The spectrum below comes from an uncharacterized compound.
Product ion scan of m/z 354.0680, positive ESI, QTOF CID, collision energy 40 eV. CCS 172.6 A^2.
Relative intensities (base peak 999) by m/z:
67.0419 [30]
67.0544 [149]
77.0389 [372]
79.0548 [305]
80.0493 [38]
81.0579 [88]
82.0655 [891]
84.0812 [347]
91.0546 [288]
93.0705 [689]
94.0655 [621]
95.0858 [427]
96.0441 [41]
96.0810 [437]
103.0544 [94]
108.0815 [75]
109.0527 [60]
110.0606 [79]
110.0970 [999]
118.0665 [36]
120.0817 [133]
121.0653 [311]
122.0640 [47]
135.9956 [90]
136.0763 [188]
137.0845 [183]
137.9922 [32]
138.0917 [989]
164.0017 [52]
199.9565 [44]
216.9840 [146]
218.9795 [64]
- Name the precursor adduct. [M+H]+
- Assign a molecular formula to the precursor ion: C15H17ClN3O3S+
- Write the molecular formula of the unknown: C15H16ClN3O3S
- Output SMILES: N#Cc1c(Cl)cccc1S(=O)(=O)NC1CCC(=O)NC12CCC2
